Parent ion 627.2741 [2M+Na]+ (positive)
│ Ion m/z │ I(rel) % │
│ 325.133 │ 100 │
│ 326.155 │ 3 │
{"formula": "C17H19FN2O2", "fragments": "325.133 C17H19FN2NaO2+", "groups": "urea; benzene ring; furan; aryl fluoride", "name": "3-{[1-(2-fluorophenyl)cyclopropyl]methyl}-1-[(furan-2-yl)methyl]-1-methylurea", "smiles": "CN(Cc1ccco1)C(=O)NCC1(c2ccccc2F)CC1", "instrument": "Bruker timsTOF Pro 2", "collision_energy": "60 eV", "ccs": "235.4"}
